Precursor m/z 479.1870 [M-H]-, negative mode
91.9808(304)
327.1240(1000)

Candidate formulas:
C24H28N6O3S (-0.2 ppm), C25H29N4O4P (+3.4 ppm), C14H29ClF4N10S (+4.3 ppm); 144 CHNOPSFCl formulas within 5 ppm
Which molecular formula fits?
C24H28N6O3S
Which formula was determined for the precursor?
C24H27N6O3S-
Which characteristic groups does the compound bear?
tertiary amine; aniline nitrogen; sulfonamide; benzene ring; indole; pyrimidine
Q: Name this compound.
Sulfatinib
Which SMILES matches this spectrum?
Cc1cc2cc(Oc3ccnc(Nc4cccc(CS(=O)(=O)NCCN(C)C)c4)n3)ccc2[nH]1
Instrument:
Orbitrap ID-X
CE:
NCE 30%
